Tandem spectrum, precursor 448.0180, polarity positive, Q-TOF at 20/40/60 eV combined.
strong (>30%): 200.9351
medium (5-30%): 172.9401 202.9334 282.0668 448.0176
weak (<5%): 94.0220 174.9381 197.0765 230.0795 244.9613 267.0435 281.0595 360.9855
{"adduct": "[M+H]+", "neutral_mass": "447.0093", "precursor_ion": "C18H15BrF4NO3+", "fragments": "244.9613 C9H7BrFO2+; 200.9351 C7H3BrFO+; 172.9401 C6H3BrF+", "formula": "C18H14BrF4NO3", "rdbe": "10", "groups": "amide; benzene ring; morpholine; trifluoromethyl; aryl fluoride; aryl bromide", "smiles": "O=C(c1c(F)cccc1Br)N1CCOC(c2cccc(OC(F)(F)F)c2)C1", "name": "4-(2-bromo-6-fluorobenzoyl)-2-[3-(trifluoromethoxy)phenyl]morpholine"}
